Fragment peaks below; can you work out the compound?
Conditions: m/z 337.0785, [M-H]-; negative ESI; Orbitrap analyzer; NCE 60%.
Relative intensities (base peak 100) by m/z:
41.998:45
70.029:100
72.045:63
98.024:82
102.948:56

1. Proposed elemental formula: C16H19ClN2O2S
2. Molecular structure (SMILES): CC(O)(CNC(=O)NCc1ccc(Cl)cc1)Cc1ccsc1
